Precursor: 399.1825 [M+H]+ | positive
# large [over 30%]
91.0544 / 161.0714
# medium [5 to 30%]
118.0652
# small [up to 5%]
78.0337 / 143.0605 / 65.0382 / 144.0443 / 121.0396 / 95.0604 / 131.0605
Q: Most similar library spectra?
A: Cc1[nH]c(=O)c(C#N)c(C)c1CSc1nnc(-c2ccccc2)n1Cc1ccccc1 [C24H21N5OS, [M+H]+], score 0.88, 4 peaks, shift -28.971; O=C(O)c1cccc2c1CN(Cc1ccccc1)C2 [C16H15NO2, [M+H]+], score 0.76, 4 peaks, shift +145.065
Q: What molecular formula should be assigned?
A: C24H22N4O2
Q: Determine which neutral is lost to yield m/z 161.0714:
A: C15H14N2O
Q: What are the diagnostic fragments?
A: 91.0544 = benzyl/tropylium
Q: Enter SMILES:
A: c1cc(C)c2ncn(CCC(=O)N(Cc3ccccc3)c3ccccn3)c(=O)c2c1
Q: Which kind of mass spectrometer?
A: Bruker timsTOF Pro 2
Q: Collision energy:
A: 60 eV
Q: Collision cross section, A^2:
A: 185.1
